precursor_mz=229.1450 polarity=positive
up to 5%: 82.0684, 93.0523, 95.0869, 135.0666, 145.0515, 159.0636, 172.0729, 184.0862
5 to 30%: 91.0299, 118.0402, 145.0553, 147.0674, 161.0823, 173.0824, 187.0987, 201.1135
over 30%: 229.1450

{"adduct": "[M+H-CH3OH]+", "candidate_formulas": "C14H20N4O (+0.9 ppm), C14H28S2 (+2.7 ppm), C12H25N2O2P (-5.5 ppm), C13H25ClN2O (-6.2 ppm), C7H17FN10 (+6.8 ppm); 8 CHNOPSFCl formulas within 10 ppm", "formula": "C14H20N4O", "rdbe": "7", "smiles": "COCC1CCCN(c2nc(C)cc(C#N)n2)CC1", "instrument": "Bruker timsTOF Pro 2", "collision_energy": "20/40/60 eV combined", "ccs": "154.2"}
